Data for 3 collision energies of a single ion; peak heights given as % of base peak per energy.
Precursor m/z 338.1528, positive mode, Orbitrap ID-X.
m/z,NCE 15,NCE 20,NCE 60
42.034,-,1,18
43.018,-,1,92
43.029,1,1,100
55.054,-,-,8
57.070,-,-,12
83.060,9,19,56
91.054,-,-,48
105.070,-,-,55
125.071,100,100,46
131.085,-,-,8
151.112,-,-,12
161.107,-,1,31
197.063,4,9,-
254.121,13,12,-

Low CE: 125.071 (C6H9N2O+) most intense. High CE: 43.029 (CH3N2+) most intense.
Give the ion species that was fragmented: [M+H]+. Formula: C16H23N3O3S. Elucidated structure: c1(S(=O)(=O)NC(C)(C)c2noc(C)n2)ccc(C(C)(C)C)cc1. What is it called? 4-tert-butyl-N-[2-(5-methyl-1,2,4-oxadiazol-3-yl)propan-2-yl]benzene-1-sulfonamide.
